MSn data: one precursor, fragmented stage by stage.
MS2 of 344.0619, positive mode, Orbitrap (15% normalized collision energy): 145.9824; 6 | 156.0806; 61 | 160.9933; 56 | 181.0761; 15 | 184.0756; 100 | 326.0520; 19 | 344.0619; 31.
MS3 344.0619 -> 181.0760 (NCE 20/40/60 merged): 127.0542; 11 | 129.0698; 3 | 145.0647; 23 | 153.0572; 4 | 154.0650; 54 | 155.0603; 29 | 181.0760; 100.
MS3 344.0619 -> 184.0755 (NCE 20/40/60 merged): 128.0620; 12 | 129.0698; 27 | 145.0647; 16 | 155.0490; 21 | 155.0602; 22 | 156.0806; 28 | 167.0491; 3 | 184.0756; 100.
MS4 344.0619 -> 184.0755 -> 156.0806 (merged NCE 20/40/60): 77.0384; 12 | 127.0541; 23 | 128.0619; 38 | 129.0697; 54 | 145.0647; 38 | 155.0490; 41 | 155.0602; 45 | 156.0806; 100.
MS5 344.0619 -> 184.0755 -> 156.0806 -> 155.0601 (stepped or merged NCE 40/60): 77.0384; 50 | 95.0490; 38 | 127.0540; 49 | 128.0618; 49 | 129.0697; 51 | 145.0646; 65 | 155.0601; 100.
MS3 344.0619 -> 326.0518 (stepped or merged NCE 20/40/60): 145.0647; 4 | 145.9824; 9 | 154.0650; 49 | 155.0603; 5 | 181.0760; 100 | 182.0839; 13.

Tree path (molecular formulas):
C17H15ClN3OS+ -(C5H6ClNOS)-> C12H9N2+
C17H15ClN3OS+ -(C5H5ClN2S)-> C12H10NO+ -(CO)-> C11H10N+
C17H15ClN3OS+ -(H2O)-> C17H13ClN3S+
- How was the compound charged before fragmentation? [M+H]+
- Proposed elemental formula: C17H14ClN3OS
- Suggested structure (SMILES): O=C(CNc1cccc2ccccc12)NN=Cc1ccc(Cl)s1
